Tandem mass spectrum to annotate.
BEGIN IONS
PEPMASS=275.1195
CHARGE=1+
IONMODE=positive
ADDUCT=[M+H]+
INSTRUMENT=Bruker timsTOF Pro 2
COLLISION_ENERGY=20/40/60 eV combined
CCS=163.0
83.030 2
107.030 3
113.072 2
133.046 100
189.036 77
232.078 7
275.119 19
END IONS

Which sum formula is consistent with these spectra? C15H15FN2O2. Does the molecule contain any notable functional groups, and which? amide, secondary amine, benzene ring, piperazine, furan, aryl fluoride. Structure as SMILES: O=C(c1ccc(-c2ccc(F)cc2)o1)N1CCNCC1.
